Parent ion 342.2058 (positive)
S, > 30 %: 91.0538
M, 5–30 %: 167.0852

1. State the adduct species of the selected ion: [M+H]+
2. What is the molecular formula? C21H27NO3
3. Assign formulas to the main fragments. 167.0852 C13H11+, 91.0538 C7H7+
4. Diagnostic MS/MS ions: 91.0538 = benzyl/tropylium
5. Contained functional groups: secondary amine, benzene ring
6. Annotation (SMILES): CCOc1cccc(CNCC2CCCO2)c1OCc1ccccc1
7. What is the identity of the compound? 1-[2-(benzyloxy)-3-ethoxyphenyl]-N-(tetrahydrofuran-2-ylmethyl)methanamine
8. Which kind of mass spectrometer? Orbitrap ID-X
9. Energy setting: NCE 60%
